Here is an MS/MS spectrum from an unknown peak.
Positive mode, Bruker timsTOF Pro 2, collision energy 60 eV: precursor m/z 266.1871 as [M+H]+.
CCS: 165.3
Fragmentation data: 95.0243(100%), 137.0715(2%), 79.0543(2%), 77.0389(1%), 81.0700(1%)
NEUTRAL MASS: 265.1790
FRAGMENTS: 95.0243 C4H3N2O+
FORMULA: C14H23N3O2
RDBE: 5
SMILES: COC1(C(C)NC(=O)c2ccn(C(C)C)n2)CCC1
